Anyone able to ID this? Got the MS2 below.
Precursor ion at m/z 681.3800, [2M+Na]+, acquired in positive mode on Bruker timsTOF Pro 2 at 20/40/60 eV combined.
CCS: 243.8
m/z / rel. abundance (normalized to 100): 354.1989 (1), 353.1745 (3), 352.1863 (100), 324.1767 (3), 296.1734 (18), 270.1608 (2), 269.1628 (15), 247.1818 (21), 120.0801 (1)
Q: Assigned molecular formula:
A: C16H23N7O
Q: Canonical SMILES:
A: O=C(C1CCCN(c2ccc3nnnn3n2)C1)N1CCCCCC1
